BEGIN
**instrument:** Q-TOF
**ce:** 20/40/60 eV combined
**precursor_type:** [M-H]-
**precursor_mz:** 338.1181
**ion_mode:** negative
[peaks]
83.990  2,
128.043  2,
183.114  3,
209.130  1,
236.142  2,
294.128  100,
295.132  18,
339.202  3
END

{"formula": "C15H21N3O4S", "smiles": "CC(NC(=O)CN1CCCCCCC1=O)c1ncc(C(=O)O)s1", "name": "2-{1-[2-(2-oxoazocan-1-yl)acetamido]ethyl}-1,3-thiazole-5-carboxylic acid"}
